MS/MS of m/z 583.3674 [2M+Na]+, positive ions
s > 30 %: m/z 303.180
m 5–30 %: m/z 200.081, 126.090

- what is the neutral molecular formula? C14H24N4O2
- Determine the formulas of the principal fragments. 303.180 C14H24N4NaO2+; 200.081 C9H11N3NaO+; 126.090 C5H13NNaO+
- rdbe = 5
- What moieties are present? alcohol, urea
- Annotated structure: CC(C)N(CCO)C(=O)Nc1ccc(C(C)(C)C)nn1
- Instrument: Bruker timsTOF Pro 2
- Energy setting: 40 eV
- Collision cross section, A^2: 246.4
